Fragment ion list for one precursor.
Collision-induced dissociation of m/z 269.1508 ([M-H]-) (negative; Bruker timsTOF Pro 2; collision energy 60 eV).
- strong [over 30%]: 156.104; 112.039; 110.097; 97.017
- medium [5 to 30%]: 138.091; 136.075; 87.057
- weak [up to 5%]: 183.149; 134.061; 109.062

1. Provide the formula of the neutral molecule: C13H22N2O4
2. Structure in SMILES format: CC(=O)N(C)CC(=O)N1CCCCC1CCC(=O)O
